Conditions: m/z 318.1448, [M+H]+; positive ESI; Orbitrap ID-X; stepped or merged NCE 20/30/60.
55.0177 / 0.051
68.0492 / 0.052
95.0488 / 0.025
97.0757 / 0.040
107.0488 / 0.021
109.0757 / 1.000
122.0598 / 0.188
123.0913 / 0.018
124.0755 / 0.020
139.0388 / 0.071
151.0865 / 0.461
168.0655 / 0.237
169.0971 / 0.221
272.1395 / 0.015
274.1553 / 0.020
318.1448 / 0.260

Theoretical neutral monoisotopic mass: 317.1376
So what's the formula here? C16H19N3O4
Output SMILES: C1Cc2occc2C(C(=O)O)N1C(=O)CCc1cn(C)nc1C
